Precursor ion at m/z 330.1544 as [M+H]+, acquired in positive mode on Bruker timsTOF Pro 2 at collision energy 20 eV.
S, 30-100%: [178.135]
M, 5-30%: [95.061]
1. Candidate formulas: C14H18F3N5O (+2.4 ppm), C12H23F3N3O2P (-2.7 ppm), C14H21F2N5S (-4.4 ppm), C17H17F2N5 (+5.8 ppm), C19H23NO2S (+6.6 ppm); 39 CHNOPSFCl formulas within 10 ppm
2. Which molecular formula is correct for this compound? C14H18F3N5O
3. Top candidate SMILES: Cn1nccc1CN1CCCCC1c1nnc(CC(F)(F)F)o1
